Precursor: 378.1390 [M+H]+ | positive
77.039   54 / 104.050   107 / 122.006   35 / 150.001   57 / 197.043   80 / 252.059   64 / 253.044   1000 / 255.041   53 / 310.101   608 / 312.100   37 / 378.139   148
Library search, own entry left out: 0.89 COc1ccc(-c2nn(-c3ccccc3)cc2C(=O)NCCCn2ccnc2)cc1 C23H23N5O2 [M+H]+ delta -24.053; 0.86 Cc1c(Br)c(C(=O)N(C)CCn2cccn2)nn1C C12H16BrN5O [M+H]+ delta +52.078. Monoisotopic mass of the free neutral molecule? 377.1310. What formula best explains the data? C20H19N5OS. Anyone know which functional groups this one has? amide, benzene ring, thiophene, imidazole, pyrazole. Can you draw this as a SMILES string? O=C(NCCCn1ccnc1)c1cn(-c2ccccc2)nc1-c1cccs1. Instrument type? Bruker timsTOF Pro 2. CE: 20/40/60 eV combined. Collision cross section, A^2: 195.6.
